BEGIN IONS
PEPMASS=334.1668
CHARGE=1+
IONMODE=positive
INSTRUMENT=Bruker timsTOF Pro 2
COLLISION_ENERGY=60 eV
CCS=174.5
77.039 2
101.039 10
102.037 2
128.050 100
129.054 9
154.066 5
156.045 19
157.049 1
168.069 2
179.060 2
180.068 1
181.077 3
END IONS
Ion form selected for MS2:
[M+H]+
What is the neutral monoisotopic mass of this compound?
333.1590
Any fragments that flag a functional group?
77.039 = phenyl
Give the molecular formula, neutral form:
C19H19N5O
Does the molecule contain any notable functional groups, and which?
amide; aniline nitrogen; benzene ring; pyridine; piperazine; pyrimidine
In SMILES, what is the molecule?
Cc1nccc(N2CCN(C(=O)c3ccc4cccnc4c3)CC2)n1
